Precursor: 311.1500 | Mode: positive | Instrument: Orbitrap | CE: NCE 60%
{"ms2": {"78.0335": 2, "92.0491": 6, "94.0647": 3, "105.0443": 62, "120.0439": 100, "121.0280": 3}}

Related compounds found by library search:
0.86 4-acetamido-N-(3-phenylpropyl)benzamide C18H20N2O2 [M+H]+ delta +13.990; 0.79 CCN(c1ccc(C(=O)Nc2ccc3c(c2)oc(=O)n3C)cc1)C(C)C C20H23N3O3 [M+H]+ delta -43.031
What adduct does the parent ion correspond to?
[M+H]+
What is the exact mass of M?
310.1430
Possible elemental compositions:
C9H19F5N4O2 (-0.3 ppm), C17H18N4O2 (-0.8 ppm), C11H24Cl2N6 (-4.0 ppm); 18 CHNOPSFCl formulas within 5 ppm
Neutral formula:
C17H18N4O2
What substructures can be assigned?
amide; benzene ring; pyridine
Deduced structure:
CCCC(=O)Nc1ccc(C(=O)NN=Cc2cccnc2)cc1
